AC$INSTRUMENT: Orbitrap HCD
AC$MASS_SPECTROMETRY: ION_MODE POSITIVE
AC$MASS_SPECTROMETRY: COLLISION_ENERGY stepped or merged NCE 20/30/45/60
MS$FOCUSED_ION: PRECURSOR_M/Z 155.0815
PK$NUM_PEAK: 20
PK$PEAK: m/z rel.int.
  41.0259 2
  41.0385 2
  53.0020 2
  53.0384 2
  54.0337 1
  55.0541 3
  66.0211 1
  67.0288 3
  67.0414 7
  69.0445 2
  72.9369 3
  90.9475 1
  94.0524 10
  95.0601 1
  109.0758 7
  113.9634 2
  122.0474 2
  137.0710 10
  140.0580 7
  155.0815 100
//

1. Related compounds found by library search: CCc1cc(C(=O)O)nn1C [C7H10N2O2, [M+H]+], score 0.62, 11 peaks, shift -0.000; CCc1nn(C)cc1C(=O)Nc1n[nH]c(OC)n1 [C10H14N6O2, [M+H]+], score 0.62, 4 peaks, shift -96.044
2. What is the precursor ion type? [M+H]+
3. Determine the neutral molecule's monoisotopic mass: 154.0742
4. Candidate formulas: C7H10N2O2 (0.0 ppm)
5. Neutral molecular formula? C7H10N2O2
6. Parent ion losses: CH3 (a methyl radical) to 140.0580; H2O (water) to 137.0710; CH2O2 (formic acid (or H2O + CO)) to 109.0758
7. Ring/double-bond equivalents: 4
8. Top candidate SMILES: CC(C)c1cc(C(=O)O)n[nH]1
